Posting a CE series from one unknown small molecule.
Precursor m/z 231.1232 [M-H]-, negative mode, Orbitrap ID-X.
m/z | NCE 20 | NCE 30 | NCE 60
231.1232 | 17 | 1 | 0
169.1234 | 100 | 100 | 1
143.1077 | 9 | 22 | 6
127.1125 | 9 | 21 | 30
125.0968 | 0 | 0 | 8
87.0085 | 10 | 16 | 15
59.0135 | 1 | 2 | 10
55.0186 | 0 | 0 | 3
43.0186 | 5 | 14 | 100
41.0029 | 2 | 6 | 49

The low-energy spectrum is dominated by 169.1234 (C10H17O2-), the high-energy spectrum by 43.0186 (C2H3O-).
- Composition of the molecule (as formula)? C11H20O5
- What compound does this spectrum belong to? 2-hexyl-3-hydroxypentanedioic acid
- Deduced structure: CCCCCCC(C(=O)O)C(O)CC(=O)O
